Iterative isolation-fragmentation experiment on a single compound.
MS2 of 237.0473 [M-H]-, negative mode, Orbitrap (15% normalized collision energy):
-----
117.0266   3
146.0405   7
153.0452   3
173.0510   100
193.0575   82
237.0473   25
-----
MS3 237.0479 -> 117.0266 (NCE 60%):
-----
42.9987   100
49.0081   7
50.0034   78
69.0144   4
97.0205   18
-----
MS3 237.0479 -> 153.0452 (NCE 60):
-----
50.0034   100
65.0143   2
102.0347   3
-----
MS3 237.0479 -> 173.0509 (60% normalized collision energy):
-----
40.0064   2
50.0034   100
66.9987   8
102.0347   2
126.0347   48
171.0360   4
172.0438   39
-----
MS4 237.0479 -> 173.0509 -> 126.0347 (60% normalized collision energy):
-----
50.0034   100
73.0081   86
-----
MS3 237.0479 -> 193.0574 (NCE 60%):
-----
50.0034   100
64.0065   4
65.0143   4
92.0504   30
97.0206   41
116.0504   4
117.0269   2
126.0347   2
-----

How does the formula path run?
C11H7F2N2O2- -(C7H4O2)-> C4H3F2N2-
C11H7F2N2O2- -(CH2F2O2)-> C10H5N2-
C11H7F2N2O2- -(CHFO2)-> C10H6FN2- -(CH2FN)-> C9H4N-
C11H7F2N2O2- -(CO2)-> C10H7F2N2-
FORMULA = C11H8F2N2O2
SMILES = OC(=O)c1cnn(-c2ccccc2)c1C(F)F
